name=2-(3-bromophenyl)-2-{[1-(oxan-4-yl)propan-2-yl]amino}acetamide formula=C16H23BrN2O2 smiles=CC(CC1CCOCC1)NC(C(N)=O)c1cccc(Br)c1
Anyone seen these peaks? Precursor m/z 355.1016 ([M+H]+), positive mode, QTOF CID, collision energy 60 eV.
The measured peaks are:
#m/z,relative abundance,Annotation
77.0395,18,C6H5+
78.0473,8,C6H6+
83.0849,3,C6H11+
91.0548,3,C7H7+
104.0490,3,C7H6N+
105.0346,2,
105.0572,3,C7H7N+
106.0407,7,
133.0530,79,C8H7NO+
156.9650,33,C6H6Br+
168.9653,6,C7H6Br+
183.9765,100,C7H7BrN+
Collision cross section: 176.2
